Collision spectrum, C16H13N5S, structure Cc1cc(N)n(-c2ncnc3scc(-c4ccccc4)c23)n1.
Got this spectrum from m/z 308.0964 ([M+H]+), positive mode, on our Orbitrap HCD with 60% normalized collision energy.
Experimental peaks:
strong (>30%): 226.043 211.032
medium (5-30%): 266.074 227.051 200.040 140.049 98.071 57.044
